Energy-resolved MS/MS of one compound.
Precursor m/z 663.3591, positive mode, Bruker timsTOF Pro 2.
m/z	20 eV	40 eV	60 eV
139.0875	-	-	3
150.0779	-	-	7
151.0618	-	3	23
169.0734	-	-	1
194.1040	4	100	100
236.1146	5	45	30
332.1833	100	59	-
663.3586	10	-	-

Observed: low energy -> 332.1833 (C15H22N7O2+) base peak; high energy -> 194.1040 (C8H12N5O+) base peak.
{"adduct": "[2M+H]+", "fragments": "332.1833 C15H22N7O2+; 236.1146 C10H14N5O2+; 194.1040 C8H12N5O+; 151.0618 C6H7N4O+", "formula": "C15H21N7O2", "smiles": "N1CCCn2nc(C(=O)N3CCOCC3c3c(C)n[nH]c3C)nc21"}
